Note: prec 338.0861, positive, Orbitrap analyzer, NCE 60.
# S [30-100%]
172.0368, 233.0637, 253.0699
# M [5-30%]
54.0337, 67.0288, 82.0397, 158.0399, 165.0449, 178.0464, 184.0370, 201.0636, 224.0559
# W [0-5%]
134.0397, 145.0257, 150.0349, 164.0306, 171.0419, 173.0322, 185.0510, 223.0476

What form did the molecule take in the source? [M+H]+
Determine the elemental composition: C14H10F3N5O2
Can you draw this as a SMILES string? Cn1nc(-c2ccc(C(F)(F)F)cc2)nc2c(=O)n(C)c(=O)nc1-2
Identify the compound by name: Walrycin B
